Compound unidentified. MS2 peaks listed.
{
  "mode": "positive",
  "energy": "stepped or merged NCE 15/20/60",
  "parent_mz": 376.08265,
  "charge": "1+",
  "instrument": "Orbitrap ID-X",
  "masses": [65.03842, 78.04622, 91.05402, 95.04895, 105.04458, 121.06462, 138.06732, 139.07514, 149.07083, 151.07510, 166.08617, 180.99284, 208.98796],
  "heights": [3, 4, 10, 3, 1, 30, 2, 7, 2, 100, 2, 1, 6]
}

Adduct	[M+H]+
Formula	C16H16F3NO4S
Smiles	COc1ccc(CN[S+]([O-])c2ccc(OC(F)(F)F)cc2)c(OC)c1
